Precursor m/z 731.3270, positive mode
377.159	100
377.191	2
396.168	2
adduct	[2M+Na]+
neutral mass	354.1692
formula	C19H22N4O3
precursor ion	C38H44N8NaO6+
instrument	Bruker timsTOF Pro 2
collision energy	20 eV
ccs	261.0
